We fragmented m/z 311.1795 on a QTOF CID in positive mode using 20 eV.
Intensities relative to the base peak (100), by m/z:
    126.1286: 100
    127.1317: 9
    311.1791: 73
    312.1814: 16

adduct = [M+H]+
candidate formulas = C16H26N2O2S (+2.3 ppm), C14H28FO4P (+4.2 ppm), C18H27ClO2 (+7.3 ppm), C13H30N2O2S2 (-8.5 ppm), C16H23FN2O3 (+9.5 ppm); 24 CHNOPSFCl formulas within 10 ppm
formula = C16H26N2O2S
smiles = CCCN1CCC(Nc2ccc(C)c(S(C)(=O)=O)c2)CC1
